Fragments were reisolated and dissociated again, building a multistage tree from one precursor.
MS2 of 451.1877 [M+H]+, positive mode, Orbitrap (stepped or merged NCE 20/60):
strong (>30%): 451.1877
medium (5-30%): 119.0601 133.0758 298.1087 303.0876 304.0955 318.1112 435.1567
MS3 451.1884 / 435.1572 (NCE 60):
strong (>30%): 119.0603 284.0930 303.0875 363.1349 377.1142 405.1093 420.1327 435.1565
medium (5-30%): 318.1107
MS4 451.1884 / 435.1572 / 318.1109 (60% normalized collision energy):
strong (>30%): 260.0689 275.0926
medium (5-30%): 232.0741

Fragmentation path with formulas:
C26H23N6O2+, minus CH4 gives C25H19N6O2+, minus C7H5N2 gives C18H14N4O2+
Formula	C26H22N6O2
Smiles	Nc1c(-c2nc3ccccc3n2C)c2nc3ccccc3nc2n1-c1cc(OC)cc(OC)c1
